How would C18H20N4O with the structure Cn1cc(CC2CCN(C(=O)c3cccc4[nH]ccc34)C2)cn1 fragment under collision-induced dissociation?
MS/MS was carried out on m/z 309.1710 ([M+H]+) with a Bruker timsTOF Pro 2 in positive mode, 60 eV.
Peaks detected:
abundant [30-100%]: 116.0497 [C8H6N+]. less abundant [5-30%]: 144.0462 [C9H6NO+]; 95.0608 [C5H7N2+]; 89.0392.
CCS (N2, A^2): 172.8
